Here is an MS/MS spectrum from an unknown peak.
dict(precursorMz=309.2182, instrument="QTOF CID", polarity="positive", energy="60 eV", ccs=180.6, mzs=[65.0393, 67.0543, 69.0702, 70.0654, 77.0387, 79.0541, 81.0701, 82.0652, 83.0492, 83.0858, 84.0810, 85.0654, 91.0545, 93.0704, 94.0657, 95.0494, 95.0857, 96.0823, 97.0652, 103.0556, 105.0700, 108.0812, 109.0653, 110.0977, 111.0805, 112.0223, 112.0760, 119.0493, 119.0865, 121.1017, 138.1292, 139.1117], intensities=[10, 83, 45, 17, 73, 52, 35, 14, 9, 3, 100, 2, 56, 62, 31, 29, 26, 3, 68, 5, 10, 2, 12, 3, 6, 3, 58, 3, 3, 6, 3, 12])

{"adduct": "[M+H]+", "neutral_mass": "308.2100", "precursor_ion": "C17H29N2O3+", "fragments": "84.0810 C5H10N+; 77.0387 C6H5+; 67.0543 C5H7+", "formula": "C17H28N2O3", "rdbe": "5", "groups": "amide; lactam", "smiles": "CC1(C)C(NC(=O)CC2CCCCC(=O)N2)C2CCCOC21"}
